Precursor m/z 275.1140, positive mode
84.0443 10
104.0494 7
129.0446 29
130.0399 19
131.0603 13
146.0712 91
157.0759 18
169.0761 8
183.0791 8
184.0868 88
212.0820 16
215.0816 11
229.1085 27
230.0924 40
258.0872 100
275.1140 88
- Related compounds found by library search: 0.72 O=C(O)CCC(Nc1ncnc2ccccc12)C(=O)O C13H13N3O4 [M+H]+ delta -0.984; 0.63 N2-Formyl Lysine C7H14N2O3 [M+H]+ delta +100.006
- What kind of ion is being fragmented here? [M+H]+
- What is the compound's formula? C13H14N4O3
- State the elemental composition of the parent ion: C13H15N4O3+
- Annotate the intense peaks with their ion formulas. 258.0872 C13H12N3O3+; 230.0924 C12H12N3O2+; 184.0868 C11H10N3+; 146.0712 C8H8N3+; 129.0446 C8H5N2+
- What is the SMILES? NC(=O)CCC(Nc1ncnc2ccccc12)C(=O)O
- MS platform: Orbitrap ID-X, MSn scans merged into one pseudo-MS2
- Energy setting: merged NCE 20/30/40/60
